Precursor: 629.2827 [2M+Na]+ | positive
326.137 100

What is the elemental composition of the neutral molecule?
C17H21NO4
MS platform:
Bruker timsTOF Pro 2
CE:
40 eV
Collision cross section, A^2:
261.1
